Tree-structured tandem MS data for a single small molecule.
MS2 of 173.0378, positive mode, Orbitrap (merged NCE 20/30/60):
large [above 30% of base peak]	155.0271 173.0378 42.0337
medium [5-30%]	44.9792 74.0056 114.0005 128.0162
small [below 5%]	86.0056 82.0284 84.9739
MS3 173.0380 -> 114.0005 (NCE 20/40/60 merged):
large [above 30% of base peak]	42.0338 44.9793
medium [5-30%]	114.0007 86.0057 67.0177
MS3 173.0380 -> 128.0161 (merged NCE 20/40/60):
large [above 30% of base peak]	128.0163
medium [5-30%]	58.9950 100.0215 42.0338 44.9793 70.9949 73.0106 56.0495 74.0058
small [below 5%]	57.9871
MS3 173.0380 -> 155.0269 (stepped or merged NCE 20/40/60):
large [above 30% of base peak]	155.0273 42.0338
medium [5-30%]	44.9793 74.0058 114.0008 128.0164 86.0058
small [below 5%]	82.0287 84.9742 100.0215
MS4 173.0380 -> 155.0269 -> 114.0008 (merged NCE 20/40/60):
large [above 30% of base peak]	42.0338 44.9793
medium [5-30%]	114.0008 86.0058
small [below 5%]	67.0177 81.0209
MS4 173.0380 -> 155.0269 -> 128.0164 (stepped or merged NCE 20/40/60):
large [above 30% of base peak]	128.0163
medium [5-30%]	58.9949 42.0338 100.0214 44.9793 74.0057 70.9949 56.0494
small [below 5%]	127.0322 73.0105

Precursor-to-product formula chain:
C6H9N2O2S+ -(C2H5NO)-> C4H4NOS+
C6H9N2O2S+ -(CH3NO)-> C5H6NOS+
C6H9N2O2S+ -(H2O)-> C6H7N2OS+ -(C2H3N)-> C4H4NOS+
C6H9N2O2S+ -(H2O)-> C6H7N2OS+ -(CHN)-> C5H6NOS+
Q: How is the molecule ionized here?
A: [M+H]+
Q: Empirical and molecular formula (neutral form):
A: C6H8N2O2S
Q: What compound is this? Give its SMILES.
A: CNc1snc(C)c1C(=O)O
Q: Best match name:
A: 3-methyl-5-(methylamino)-1,2-thiazole-4-carboxylic acid
